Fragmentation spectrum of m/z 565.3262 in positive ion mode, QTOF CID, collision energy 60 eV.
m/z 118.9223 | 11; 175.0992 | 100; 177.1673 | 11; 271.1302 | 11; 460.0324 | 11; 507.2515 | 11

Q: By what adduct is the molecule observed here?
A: [2M+H]+
Q: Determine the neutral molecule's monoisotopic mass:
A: 282.1593
Q: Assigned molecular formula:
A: C15H18N6
Q: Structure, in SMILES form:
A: Cc1n[nH]c(C)c1CNc1cccc(-c2ncn(C)n2)c1
